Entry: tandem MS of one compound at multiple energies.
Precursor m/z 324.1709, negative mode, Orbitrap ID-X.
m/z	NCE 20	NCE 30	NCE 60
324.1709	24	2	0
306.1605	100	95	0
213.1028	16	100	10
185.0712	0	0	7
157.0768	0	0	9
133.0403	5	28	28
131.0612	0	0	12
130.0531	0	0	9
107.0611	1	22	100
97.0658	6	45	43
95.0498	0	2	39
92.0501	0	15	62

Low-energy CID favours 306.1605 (C19H20N3O-), whereas high-energy CID favours 107.0611 (C6H7N2-).
Adduct: [M-H]-
Formula: C19H23N3O2
Smiles: Nc1ccccc1NC(=O)CCCCCC(=O)Nc1ccccc1
